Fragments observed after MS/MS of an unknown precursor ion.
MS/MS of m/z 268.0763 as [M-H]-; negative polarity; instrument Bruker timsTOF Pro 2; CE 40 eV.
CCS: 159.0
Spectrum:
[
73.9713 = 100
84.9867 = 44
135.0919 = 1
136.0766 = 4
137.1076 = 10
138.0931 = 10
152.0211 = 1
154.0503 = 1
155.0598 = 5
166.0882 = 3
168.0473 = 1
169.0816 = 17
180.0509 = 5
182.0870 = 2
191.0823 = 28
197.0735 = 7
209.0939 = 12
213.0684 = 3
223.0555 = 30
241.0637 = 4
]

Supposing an [M-H]- ion, M works out to 268.0763 + 1.0073 = 269.0836 Da.
Entry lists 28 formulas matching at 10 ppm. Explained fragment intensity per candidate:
C11H15N3O3S +0.6 ppm, 98%
C9H17FNO5P +2.7 ppm, 89%
C8H16FN3O4S -3.6 ppm, 98%
C9H20NO4PS -5.5 ppm, 93%
Candidate C11H15N3O3S preferred (+0.6 ppm, RDBE 6); candidates such as C8H16FN3O4S achieve the same coverage only with more heteroatom kinds.
Product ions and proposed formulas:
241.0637 C10H13N2O3S-, loss of hydrogen cyanide (CHN)
223.0555 C10H11N2O2S-, loss of formamide (or NH3 + CO) (CH3NO)
138.0931 C8H12NO-, loss of C3H2N2O2S
136.0766 C8H10NO-, loss of C3H4N2O2S
84.9867 C2HN2S-, loss of C9H13NO3
Substructure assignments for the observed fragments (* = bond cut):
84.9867 *c1cnsn1
Confirmed: O=C(O)CCC1CCCCN1C(=O)c1cnsn1 (C11H15N3O3S).
